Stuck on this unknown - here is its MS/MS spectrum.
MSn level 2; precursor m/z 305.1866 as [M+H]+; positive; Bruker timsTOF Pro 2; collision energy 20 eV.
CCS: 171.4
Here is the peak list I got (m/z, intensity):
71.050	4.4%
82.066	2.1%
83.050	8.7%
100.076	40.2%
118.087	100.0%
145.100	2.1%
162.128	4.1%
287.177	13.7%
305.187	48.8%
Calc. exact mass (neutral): 304.1787
What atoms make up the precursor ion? C17H25N2O3+
State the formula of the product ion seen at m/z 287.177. C17H23N2O2+
Identify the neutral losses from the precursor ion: H2O (water) to 287.177
Determine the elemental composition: C17H24N2O3
Structure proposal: CC1(CNC(=O)NCC2(O)CCOC2)Cc2ccccc2C1
Chemical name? 1-[(3-hydroxyoxolan-3-yl)methyl]-3-[(2-methyl-2,3-dihydro-1H-inden-2-yl)methyl]urea
